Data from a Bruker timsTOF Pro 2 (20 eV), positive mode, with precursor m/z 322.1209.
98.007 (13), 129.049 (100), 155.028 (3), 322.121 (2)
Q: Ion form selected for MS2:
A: [M+H]+
Q: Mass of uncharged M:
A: 321.1123
Q: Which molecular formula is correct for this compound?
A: C13H18F3N3OS
Q: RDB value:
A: 5
Q: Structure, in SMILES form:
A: CN(Cc1cscn1)C(=O)NC(C1CCCC1)C(F)(F)F
